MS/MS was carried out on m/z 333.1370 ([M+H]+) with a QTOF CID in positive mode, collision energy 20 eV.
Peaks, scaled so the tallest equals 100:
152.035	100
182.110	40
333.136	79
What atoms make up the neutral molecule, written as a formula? C16H17FN4O3
Q: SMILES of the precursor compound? COc1cc(=O)[nH]cc1C(=O)N1CCN(c2cncc(F)c2)CC1
